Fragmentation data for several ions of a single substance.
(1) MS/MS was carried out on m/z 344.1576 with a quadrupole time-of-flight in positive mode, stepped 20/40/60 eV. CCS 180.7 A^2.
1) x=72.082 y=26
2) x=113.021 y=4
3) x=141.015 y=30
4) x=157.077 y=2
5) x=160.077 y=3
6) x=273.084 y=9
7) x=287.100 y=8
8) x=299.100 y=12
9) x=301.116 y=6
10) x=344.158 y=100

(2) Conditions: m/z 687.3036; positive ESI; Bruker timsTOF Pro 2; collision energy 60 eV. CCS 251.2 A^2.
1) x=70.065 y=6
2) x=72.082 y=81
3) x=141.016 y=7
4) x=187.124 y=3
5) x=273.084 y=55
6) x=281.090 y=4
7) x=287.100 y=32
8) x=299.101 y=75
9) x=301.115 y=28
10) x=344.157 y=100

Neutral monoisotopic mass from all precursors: 343.1503 from 344.1576 as [M+H]+, 343.1482 from 687.3036 as [2M+H]+.
{"formula": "C19H19F2N3O", "fragments": "from the [2M+H]+ precursor, 344.157 C19H20F2N3O+; 301.115 C17H15F2N2O+; 273.084 C15H11F2N2O+; 72.082 C4H10N+; 70.065 C4H8N+", "smiles": "CN(C)CCn1ccc2cc(NC(=O)c3c(F)cccc3F)ccc21", "name": "N-{1-[2-(dimethylamino)ethyl]-1H-indol-5-yl}-2,6-difluorobenzamide"}
